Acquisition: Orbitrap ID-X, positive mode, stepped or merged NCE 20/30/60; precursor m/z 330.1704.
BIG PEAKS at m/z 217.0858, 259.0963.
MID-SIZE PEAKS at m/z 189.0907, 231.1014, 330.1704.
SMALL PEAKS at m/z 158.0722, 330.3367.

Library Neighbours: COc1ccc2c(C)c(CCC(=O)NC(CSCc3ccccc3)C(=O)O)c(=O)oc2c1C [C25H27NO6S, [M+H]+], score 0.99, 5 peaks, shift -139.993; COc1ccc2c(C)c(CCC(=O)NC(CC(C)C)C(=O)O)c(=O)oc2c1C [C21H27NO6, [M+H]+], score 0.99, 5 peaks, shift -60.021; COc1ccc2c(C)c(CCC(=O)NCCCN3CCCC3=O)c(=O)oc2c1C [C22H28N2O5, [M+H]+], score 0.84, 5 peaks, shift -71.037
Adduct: [M+H]+
Candidate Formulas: C19H23NO4 (+1.3 ppm), C12H20F5N5 (-2.3 ppm), C20H19N5 (-2.8 ppm), C11H27N3O6S (+3.2 ppm), C13H24N5O3P (+4.4 ppm); 17 CHNOPSFCl formulas within 5 ppm
Formula: C19H23NO4
Fragments: 259.0963 C15H15O4+, 231.1014 C14H15O3+, 217.0858 C13H13O3+, 189.0907 C12H13O2+
Groups: amide, methoxy, benzene ring, pyrrolidine
Name: EiM17-00338
Smiles: COc1ccc2c(C)c(CCC(=O)N3CCCC3)c(=O)oc2c1C
